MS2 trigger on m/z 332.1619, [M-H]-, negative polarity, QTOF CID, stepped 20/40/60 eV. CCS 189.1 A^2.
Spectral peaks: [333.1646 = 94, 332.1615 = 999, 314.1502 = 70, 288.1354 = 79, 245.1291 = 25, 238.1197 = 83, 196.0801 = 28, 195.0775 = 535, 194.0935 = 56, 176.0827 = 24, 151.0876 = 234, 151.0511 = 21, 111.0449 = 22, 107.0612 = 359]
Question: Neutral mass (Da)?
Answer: 333.1689
Question: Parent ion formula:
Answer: C17H22N3O4-
Question: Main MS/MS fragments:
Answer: 195.0775 C9H11N2O3-; 151.0876 C8H11N2O-; 107.0612 C6H7N2-
Question: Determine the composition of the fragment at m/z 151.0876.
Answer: C8H11N2O-
Question: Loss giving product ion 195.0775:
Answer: C8H11NO
Question: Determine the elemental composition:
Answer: C17H23N3O4
Question: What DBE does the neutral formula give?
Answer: 8
Question: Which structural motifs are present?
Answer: amide; alcohol; furan; pyrazole
Question: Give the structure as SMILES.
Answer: Cc1ccc(CN(CCO)C(=O)c2n[nH]c3c2CC(C)OC3C)o1
